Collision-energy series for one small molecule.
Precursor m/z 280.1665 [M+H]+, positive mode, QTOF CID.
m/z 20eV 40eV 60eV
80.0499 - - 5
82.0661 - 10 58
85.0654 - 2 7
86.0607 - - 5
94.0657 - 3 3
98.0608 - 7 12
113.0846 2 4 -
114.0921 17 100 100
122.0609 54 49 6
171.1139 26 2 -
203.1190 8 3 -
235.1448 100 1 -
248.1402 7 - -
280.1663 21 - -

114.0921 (C6H12NO+) becomes the base peak at high energy, while 235.1448 (C13H19N2O2+) holds that role at low energy.
Fragments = 235.1448 C13H19N2O2+; 171.1139 C8H15N2O2+; 122.0609 C7H8NO+; 114.0921 C6H12NO+; 98.0608 C5H8NO+; 82.0661 C5H8N+
Formula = C14H21N3O3
Smiles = COCC1(C(N)=O)CCCN1Cc1ncc(C2CC2)o1
